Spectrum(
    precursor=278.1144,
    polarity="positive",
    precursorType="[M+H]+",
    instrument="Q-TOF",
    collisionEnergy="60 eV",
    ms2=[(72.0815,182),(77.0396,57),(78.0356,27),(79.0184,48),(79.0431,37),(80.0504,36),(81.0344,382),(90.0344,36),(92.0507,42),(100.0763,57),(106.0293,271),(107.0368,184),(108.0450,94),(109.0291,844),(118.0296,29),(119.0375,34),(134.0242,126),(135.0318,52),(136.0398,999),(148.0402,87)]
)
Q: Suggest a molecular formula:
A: C13H15N3O4
Q: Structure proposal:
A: CCCNC(=O)COc1ccc2oc(C(N)=O)nc2c1
